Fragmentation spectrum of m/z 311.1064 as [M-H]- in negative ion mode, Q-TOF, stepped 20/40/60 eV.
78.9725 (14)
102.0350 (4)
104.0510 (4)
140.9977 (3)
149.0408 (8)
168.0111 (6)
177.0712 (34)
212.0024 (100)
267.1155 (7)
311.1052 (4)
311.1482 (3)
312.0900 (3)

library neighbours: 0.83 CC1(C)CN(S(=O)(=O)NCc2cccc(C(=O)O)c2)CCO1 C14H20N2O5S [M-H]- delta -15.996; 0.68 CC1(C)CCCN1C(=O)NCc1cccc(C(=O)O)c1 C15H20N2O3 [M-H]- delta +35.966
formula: C14H20N2O4S
neutral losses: CO2 (carbon dioxide) to 267.1155
smiles: C(=O)(O)c1cccc(CNS(=O)(=O)N(CC)CC2CC2)c1
